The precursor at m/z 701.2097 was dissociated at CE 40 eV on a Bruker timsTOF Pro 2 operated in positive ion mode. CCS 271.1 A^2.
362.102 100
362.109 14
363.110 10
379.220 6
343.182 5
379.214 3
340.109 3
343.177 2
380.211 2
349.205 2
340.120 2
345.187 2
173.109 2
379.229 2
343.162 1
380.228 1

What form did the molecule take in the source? [2M+Na]+
Exact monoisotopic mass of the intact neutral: 339.1107
Provide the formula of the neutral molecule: C19H17NO5
